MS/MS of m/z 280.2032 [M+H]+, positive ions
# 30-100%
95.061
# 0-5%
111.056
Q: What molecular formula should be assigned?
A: C15H25N3O2
Q: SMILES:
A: C(OCC(=O)N1CCCC1C(C)(C)C)c1ccnn1C
Q: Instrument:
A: Bruker timsTOF Pro 2
Q: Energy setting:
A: 40 eV
